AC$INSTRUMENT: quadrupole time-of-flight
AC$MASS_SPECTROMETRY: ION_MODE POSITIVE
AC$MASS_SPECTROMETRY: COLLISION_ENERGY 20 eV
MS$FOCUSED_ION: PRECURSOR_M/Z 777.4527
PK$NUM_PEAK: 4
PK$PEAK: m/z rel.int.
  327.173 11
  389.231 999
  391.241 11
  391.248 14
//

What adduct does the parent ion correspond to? [2M+H]+. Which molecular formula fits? C19H28N6O3.
